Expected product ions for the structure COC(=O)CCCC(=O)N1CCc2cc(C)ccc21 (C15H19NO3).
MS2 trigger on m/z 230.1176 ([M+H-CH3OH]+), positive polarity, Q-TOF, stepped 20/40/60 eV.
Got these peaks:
large [>30%]: 230.119 202.123 142.066 132.081
medium [5-30%]: 160.076 146.097 134.097 119.073 117.058 116.050 115.055 105.070
small [<5%]: 140.050 130.065 91.054 89.039
